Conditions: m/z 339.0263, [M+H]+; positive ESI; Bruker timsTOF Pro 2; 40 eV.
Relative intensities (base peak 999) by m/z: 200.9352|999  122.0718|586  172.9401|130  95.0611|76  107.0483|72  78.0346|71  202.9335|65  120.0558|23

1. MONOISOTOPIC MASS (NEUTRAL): 338.0179
2. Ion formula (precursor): C13H13BrFN4O+
3. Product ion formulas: 200.9352 C7H3BrFO+; 172.9401 C6H3BrF+; 122.0718 C6H8N3+
4. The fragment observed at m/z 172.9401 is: C6H3BrF+
5. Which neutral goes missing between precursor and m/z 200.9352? C6H10N4
6. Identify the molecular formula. C13H12BrFN4O
7. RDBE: 9
8. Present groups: amide; benzene ring; aryl fluoride; aryl bromide
9. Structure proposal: O=C(NC1(c2nnc[nH]2)CCC1)c1ccc(F)cc1Br
10. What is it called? 2-bromo-4-fluoro-N-[1-(4H-1,2,4-triazol-3-yl)cyclobutyl]benzamide
